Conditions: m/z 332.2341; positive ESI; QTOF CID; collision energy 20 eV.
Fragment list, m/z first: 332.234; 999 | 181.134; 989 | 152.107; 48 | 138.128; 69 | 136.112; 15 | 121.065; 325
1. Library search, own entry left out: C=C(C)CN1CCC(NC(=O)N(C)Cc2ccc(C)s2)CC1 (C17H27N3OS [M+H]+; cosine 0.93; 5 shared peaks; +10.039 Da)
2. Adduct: [M+H]+
3. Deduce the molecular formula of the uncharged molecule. C19H29N3O2
4. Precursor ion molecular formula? C19H30N3O2+
5. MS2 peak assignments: 181.134 C10H17N2O+; 152.107 C9H14NO+; 138.128 C9H16N+; 121.065 C8H9O+
6. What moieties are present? methoxy; tertiary amine; urea; benzene ring; piperidine
7. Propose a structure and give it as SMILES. C=C(C)CN1CCC(NC(=O)N(C)Cc2ccc(OC)cc2)CC1
